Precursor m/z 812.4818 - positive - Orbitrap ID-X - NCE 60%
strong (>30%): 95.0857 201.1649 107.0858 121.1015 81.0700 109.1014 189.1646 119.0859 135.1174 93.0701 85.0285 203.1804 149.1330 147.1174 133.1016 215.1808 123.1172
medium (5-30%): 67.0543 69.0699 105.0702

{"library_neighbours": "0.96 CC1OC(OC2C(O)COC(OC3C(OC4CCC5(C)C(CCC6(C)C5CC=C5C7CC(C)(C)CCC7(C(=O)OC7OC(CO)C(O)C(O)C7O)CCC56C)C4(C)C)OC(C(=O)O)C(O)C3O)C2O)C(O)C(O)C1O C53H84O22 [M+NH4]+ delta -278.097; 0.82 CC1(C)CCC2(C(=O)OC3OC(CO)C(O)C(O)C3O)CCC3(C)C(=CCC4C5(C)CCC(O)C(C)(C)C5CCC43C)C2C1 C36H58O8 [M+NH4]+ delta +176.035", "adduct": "[M+NH4]+", "formula": "C42H66O14", "fragments": "201.1649 C15H21+; 121.1015 C9H13+; 107.0858 C8H11+; 95.0857 C7H11+; 81.0700 C6H9+", "np_class": "Terpenoids / Triterpenoids / Oleanane triterpenoids", "name": "Zingibroside R1", "smiles": "CC1(C)CCC2(C(=O)O)CCC3(C)C(=CCC4C5(C)CCC(OC6OC(C(=O)O)C(O)C(O)C6OC6OC(CO)C(O)C(O)C6O)C(C)(C)C5CCC43C)C2C1"}
